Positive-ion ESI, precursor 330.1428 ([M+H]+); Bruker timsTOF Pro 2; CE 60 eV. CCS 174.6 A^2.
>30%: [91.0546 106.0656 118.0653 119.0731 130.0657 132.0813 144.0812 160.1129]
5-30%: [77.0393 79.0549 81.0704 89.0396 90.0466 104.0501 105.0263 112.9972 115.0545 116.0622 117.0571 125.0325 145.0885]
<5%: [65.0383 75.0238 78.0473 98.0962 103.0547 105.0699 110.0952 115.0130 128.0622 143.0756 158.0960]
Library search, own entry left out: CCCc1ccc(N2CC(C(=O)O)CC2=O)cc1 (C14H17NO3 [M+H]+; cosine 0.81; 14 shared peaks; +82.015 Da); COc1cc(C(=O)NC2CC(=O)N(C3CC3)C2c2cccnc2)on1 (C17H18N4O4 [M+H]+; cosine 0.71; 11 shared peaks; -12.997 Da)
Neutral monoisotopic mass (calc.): 329.1351
So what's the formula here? C15H18F3N3O2
Determine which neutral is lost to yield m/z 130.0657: C6H11F3N2O2
Give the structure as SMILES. O=C(CN(CC1CC1)c1ccccc1)NC(=O)NCC(F)(F)F
